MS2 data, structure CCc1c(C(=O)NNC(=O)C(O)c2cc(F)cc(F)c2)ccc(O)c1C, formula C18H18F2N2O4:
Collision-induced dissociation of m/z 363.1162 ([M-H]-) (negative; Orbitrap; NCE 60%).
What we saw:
41.9982	100
57.0090	25
59.0134	10
59.0246	11
87.0196	34
93.0143	17
113.0206	71
135.0813	89
141.0154	15
143.0310	46
160.0765	11
170.0181	40
171.0260	15
